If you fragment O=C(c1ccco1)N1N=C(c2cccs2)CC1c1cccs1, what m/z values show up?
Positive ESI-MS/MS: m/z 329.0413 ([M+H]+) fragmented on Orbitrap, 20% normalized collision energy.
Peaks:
over 30%: 95.013 / 245.038. 5 to 30%: 218.009 / 329.041. up to 5%: 138.001 / 261.015.
